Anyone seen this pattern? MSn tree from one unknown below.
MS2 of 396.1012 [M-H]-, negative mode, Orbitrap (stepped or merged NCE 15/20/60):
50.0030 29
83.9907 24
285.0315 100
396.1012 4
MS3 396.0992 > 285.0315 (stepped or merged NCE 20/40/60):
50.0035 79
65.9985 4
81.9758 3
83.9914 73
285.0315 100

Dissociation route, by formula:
C18H17F3N3O2S- -(C6H9NO)-> C12H8F3N2OS-
What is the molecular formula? C18H18F3N3O2S
Best-matching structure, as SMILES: O=C(NCc1cccc(C(F)(F)F)c1)c1csc(C(=O)NC2CCCC2)n1
Name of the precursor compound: N2-CYCLOPENTYL-N4-{[3-(TRIFLUOROMETHYL)PHENYL]METHYL}-1,3-THIAZOLE-2,4-DICARBOXAMIDE
